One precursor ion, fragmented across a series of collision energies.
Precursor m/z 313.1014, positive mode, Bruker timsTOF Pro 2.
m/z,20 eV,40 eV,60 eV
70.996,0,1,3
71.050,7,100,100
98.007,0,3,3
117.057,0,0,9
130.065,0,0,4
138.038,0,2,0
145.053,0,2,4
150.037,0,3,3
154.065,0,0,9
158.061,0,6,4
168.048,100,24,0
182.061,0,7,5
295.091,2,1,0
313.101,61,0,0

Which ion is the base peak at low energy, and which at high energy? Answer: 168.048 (C8H10NOS+) and 71.050 (C4H7O+), respectively.
Q: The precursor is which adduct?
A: [M+H]+
Q: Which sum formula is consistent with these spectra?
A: C17H16N2O2S
Q: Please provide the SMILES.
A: c1cnc2c(OCc3csc(C4CCCO4)n3)cccc2c1
